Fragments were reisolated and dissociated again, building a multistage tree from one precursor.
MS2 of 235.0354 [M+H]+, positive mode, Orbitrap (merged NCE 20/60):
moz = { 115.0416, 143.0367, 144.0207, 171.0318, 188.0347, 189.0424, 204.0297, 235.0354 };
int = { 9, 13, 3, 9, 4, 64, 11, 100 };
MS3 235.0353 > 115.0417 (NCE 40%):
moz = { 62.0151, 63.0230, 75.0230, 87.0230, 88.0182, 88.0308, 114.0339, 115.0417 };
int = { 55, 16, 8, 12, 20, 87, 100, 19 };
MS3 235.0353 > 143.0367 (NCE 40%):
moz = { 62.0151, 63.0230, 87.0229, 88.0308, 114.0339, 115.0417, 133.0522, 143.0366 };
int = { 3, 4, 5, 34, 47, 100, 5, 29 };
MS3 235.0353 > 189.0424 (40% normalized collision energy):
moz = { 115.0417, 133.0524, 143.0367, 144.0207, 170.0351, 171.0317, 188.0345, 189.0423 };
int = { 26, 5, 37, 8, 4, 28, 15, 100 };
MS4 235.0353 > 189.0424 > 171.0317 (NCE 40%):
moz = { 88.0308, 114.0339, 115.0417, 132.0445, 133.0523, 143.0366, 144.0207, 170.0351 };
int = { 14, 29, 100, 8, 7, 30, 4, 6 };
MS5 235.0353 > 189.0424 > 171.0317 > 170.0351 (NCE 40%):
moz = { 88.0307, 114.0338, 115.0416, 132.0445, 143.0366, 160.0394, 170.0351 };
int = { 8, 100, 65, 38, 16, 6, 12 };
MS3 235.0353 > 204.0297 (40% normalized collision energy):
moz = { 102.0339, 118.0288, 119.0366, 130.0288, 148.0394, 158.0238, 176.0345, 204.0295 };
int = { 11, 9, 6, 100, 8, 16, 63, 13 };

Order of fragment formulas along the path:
C10H7N2O5+ -(C2H2NO5)-> C8H5N+
C10H7N2O5+ -(CH2NO4)-> C9H5NO+
C10H7N2O5+ -(NO2)-> C10H7NO3+ -(H2O)-> C10H5NO2+
C10H7N2O5+ -(HNO)-> C10H6NO4+
- What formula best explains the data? C10H6N2O5
- Report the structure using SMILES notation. O=C(O)c1c[nH]c2c([N+](=O)[O-])cccc2c1=O
